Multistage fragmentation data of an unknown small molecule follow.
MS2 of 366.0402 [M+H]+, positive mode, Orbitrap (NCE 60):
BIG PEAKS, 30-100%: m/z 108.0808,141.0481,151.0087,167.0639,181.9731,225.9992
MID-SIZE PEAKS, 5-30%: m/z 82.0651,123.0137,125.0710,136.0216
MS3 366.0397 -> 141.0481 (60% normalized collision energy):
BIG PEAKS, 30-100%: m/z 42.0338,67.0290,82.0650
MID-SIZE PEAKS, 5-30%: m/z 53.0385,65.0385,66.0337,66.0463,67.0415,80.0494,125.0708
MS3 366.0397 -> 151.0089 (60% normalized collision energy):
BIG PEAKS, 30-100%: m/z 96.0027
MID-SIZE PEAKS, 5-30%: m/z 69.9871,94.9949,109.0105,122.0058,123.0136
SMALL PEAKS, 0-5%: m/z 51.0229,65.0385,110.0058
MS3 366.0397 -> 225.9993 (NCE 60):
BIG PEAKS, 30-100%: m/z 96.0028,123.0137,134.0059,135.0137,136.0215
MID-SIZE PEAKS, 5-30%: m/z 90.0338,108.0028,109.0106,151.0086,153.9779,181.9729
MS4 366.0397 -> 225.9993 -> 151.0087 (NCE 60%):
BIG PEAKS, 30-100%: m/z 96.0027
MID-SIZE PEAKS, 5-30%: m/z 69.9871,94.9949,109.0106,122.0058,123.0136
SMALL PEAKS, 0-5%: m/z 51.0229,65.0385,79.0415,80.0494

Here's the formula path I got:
C15H16N3O2S3+ -(C9H7NO2S2)-> C6H9N2S+
C15H16N3O2S3+ -(C6H8N2S)-> C9H8NO2S2+
FORMULA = C15H15N3O2S3
SMILES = Cc1cc(C)nc(SCCS(=O)(=O)c2nc3ccccc3s2)n1
